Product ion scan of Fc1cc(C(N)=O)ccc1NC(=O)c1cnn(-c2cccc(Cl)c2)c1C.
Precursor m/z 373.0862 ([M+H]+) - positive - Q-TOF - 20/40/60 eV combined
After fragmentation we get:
major [30-100%]: 219.0324 [C11H8ClN2O+] / 373.0868 [C18H15ClFN4O2+]
moderate [5-30%]: 110.9998 [C6H4Cl+] / 125.0512 [C6H6FN2+] / 138.0353 [C7H5FNO+] / 152.0265 / 155.0607 [C10H7N2+] / 156.0679 / 193.0529 [C10H10ClN2+] / 356.0602 [C18H12ClFN3O2+]
minor [0-5%]: 105.0450 [C6H5N2+] / 128.0495 / 150.0106 / 164.0266 / 184.0631
